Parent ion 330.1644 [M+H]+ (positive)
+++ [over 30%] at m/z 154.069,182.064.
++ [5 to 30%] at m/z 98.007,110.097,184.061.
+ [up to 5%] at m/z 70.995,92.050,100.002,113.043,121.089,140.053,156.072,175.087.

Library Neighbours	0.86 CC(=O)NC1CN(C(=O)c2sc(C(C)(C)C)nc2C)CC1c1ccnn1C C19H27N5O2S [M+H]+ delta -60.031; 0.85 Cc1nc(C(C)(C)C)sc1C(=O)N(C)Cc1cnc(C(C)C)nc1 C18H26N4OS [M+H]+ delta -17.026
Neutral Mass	329.1562
Candidate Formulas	C14H26ClF2NO3 (+0.6 ppm), C17H28ClNOS (-2.7 ppm), C18H23N3OS (+2.9 ppm), C17H25ClFNO2 (+4.1 ppm), C18H20FN3O2 (+9.6 ppm); 40 CHNOPSFCl formulas within 10 ppm
Formula	C18H23N3OS
Smiles	C1CC1N(Cc1ccccn1)C(=O)c1sc(C(C)(C)C)nc1C
Name	2-tert-butyl-N-cyclopropyl-4-methyl-N-[(pyridin-2-yl)methyl]-1,3-thiazole-5-carboxamide
Instrument	Bruker timsTOF Pro 2
Collision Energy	40 eV
Ccs	183.2
